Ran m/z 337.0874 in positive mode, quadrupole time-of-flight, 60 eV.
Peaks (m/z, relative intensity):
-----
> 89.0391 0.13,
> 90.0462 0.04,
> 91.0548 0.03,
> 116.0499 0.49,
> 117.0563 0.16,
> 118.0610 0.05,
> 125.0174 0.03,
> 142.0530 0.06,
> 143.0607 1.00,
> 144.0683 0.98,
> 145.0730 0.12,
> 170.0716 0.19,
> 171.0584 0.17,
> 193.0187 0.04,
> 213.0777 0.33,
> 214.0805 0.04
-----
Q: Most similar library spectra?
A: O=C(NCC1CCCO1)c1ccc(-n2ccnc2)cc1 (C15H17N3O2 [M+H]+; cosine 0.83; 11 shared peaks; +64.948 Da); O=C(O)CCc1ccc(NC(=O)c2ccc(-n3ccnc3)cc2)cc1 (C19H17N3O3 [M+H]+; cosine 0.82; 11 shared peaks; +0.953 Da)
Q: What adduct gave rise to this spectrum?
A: [M+H]+
Q: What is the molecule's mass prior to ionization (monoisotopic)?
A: 336.0793
Q: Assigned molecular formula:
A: C16H12N6OS
Q: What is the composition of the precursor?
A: C16H13N6OS+
Q: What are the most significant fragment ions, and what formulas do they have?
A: 170.0716 C10H8N3+, 144.0683 C9H8N2+, 143.0607 C9H7N2+, 142.0530 C9H6N2+, 89.0391 C7H5+
Q: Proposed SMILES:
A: O=C(Nc1nnc(-c2cccs2)[nH]1)c1cccc(-n2ccnc2)c1
Q: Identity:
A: 3-(1H-imidazol-1-yl)-N-[5-(thiophen-2-yl)-4H-1,2,4-triazol-3-yl]benzamide
